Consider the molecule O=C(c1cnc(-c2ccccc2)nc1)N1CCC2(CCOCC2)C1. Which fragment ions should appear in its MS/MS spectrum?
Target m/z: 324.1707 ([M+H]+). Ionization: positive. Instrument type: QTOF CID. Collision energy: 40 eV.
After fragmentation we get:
82.030 23 C4H4NO+
104.050 4 C7H6N+
140.108 15 C8H14NO+
142.066 12
155.061 5 C10H7N2+
183.056 28 C11H7N2O+
185.072 100 C11H9N2O+
324.171 14 C19H22N3O2+
Collision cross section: 186.2
